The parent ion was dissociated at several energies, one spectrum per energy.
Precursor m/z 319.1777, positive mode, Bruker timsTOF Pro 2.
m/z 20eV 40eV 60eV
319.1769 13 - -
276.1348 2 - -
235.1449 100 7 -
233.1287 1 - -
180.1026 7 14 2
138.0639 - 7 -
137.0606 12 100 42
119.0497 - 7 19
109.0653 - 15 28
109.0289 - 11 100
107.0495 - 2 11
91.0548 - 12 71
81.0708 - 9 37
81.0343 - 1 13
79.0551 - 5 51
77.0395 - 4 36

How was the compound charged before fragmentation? [M+H]+
Fragment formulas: 235.1449 C13H19N2O2+; 180.1026 C10H14NO2+; 137.0606 C8H9O2+; 119.0497 C8H7O+; 109.0653 C7H9O+; 107.0495 C7H7O+; 91.0548 C7H7+; 81.0708 C6H9+
Top-ranked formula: C16H22N4O3
Give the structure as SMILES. Cc1nc(CN2CCN(C(=O)c3occc3C(C)C)CC2)no1
